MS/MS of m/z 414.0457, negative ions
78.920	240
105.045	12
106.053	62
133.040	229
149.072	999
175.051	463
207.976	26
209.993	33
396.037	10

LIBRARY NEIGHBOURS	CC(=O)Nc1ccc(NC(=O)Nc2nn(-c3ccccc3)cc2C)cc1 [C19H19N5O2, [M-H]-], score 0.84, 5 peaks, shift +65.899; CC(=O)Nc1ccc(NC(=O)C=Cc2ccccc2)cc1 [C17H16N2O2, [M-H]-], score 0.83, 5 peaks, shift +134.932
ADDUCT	[M-H]-
FORMULA	C19H18BrN3O3
GROUPS	amide, benzene ring, aryl bromide
SMILES	CC(=O)Nc1ccc(NC(=O)C(=O)N2CCc3cc(Br)ccc3C2)cc1
INSTRUMENT	Bruker timsTOF Pro 2
COLLISION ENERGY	40 eV
CCS	201.1
